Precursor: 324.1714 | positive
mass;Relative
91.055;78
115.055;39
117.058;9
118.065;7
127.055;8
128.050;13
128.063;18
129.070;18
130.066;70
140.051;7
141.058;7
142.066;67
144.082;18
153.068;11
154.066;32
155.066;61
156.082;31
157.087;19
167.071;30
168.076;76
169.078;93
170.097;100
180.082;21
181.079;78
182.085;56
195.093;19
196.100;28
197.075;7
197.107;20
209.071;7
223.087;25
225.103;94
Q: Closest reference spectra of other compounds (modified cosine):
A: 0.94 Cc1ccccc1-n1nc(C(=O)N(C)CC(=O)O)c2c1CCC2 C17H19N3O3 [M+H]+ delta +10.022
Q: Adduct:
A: [M+H]+
Q: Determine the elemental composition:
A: C19H21N3O2
Q: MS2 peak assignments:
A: 225.103 C14H13N2O+; 223.087 C14H11N2O+; 196.100 C13H12N2+; 182.085 C12H10N2+; 181.079 C12H9N2+; 169.078 C11H9N2+; 154.066 C11H8N+; 91.055 C7H7+
Q: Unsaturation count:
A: 11
Q: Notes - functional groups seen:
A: amide, alcohol, benzene ring, pyrazole, alkyne
Q: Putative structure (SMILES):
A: C#CCC(CO)NC(=O)c1nn(-c2ccccc2C)c2c1CCC2
Q: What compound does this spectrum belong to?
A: N-(1-hydroxypent-4-yn-2-yl)-1-(2-methylphenyl)-1H,4H,5H,6H-cyclopenta[c]pyrazole-3-carboxamide
Q: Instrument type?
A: Bruker timsTOF Pro 2
Q: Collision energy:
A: 60 eV
Q: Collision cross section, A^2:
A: 182.3
